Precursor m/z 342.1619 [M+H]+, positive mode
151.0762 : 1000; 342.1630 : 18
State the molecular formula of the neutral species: C19H20FN3O2
Report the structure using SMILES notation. COc1ccc(CNc2cnn(-c3ccccc3F)c2C)cc1OC
Instrument: Bruker timsTOF Pro 2
Which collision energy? 20 eV
Collision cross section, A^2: 178.3
